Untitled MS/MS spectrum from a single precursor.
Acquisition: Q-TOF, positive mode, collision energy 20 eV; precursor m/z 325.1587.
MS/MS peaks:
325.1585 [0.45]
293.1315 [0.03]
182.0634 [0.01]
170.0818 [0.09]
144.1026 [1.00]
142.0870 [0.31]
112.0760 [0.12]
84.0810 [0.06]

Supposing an [M+H]+ ion, M works out to 325.1587 - 1.0073 = 324.1514 Da.
Elemental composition C16H24N2O3S (+2.0 ppm, RDBE 6), picked from 40 formulas within 10 ppm.
Here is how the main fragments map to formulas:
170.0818 C8H12NO3+, loss of C8H13NS
144.1026 C7H14NO2+, loss of C9H11NOS
142.0870 C7H12NO2+, loss of C9H13NOS
112.0760 C6H10NO+, loss of C10H15NO2S
84.0810 C5H10N+, loss of C11H15NO3S
Annotated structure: methyl 3-methyl-1-{[2-methyl-3-(thiophen-2-yl)propyl]carbamoyl}pyrrolidine-3-carboxylate (C16H24N2O3S), COC(=O)C1(C)CCN(C(=O)NCC(C)Cc2cccs2)C1
